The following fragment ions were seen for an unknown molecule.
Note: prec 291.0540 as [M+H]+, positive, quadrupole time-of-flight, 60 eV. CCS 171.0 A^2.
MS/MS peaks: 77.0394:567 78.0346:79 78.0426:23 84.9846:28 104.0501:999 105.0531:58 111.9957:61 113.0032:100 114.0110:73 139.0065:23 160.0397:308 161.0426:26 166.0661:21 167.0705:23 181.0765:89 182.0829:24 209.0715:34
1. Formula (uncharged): C14H11ClN2O3
2. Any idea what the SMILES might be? Cc1ccc(NC(=O)c2ccncc2Cl)c(C(=O)O)c1
